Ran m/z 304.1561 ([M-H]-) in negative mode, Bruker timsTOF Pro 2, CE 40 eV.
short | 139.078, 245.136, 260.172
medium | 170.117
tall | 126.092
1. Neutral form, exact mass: 305.1627
2. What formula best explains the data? C17H23NO4
3. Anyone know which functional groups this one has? carboxylic acid; amide; benzene ring
4. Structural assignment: CC1CCC(CCC(=O)N(C)Cc2ccc(C(=O)O)cc2)O1
